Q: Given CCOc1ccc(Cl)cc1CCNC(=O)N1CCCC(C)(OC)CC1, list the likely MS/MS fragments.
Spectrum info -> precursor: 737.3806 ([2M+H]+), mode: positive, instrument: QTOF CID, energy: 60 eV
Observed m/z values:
- 96.080 <100> C6H10N+
- 183.054 <81>
- 138.091 <64> C8H12NO+
